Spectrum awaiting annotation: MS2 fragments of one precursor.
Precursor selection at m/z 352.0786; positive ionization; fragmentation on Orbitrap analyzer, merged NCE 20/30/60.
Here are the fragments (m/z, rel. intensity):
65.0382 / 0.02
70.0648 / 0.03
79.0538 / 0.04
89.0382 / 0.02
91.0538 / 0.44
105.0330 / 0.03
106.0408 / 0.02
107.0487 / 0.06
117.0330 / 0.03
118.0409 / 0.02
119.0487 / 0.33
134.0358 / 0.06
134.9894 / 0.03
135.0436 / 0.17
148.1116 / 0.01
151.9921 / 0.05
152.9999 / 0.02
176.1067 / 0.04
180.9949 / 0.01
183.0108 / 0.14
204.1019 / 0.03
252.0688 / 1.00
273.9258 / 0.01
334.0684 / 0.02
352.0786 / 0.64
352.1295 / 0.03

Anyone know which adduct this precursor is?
[M+H]+
Write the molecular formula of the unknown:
C15H17N3O3S2
Which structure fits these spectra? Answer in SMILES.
Cc1ccc(C(=O)Nc2nccs2)cc1S(=O)(=O)N1CCCC1
